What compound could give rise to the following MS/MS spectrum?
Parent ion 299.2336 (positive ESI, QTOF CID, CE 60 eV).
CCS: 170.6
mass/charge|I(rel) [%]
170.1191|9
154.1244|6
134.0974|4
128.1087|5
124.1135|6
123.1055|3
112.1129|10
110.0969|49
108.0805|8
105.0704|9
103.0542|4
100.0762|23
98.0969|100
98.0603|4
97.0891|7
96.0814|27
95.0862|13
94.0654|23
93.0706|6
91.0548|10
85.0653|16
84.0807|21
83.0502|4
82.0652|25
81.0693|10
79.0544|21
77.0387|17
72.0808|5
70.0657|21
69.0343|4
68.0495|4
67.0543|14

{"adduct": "[M+H]+", "formula": "C16H30N2O3", "smiles": "CN1C2(CCC2)COCC1(CO)CNC1COC(C)(C)C1"}
